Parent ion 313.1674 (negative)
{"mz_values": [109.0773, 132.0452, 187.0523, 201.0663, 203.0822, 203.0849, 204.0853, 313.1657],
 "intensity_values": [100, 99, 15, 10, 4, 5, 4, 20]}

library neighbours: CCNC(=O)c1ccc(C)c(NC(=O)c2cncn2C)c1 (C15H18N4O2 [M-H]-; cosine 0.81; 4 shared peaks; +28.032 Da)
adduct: [M-H]-
formula: C17H22N4O2
smiles: CCc1cc(C(=O)Nc2ccc(C(=O)N(C)C)c(C)c2)n(C)n1
instrument: Bruker timsTOF Pro 2
collision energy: 40 eV
ccs: 188.6
